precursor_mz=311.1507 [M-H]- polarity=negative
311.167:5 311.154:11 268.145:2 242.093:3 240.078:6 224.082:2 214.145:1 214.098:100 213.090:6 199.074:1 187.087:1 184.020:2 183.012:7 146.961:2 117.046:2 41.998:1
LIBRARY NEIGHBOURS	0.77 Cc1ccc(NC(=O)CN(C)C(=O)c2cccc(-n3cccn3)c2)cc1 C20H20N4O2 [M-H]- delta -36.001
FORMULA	C17H20N4O2
GROUPS	amide; secondary amine; benzene ring; pyrrolidine; pyrimidine
SMILES	C1CCNC1C(=O)Nc1cccc(-c2nc(=O)cc(CC)[nH]2)c1
INSTRUMENT	Orbitrap ID-X
COLLISION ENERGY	NCE 45
